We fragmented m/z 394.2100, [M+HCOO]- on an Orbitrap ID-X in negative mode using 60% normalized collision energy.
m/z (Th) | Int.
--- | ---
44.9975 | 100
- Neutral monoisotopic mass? 349.2114
- Candidate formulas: C17H27N5O3 (+1.2 ppm), C14H28FN5O4 (-2.1 ppm), C12H28ClN9O (+3.6 ppm), C16H32ClN3O3 (-4.1 ppm), C16H31NO7 (+5.0 ppm); 10 CHNOPSFCl formulas within 5 ppm
- Which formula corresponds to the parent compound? C17H27N5O3
- Looking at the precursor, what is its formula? C18H28N5O5-
- Title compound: N-[(2-ethyl-1,3-oxazol-5-yl)methyl]-4-(piperidine-1-carbonyl)piperazine-1-carboxamide
- Report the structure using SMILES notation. CCc1ncc(CNC(=O)N2CCN(C(=O)N3CCCCC3)CC2)o1
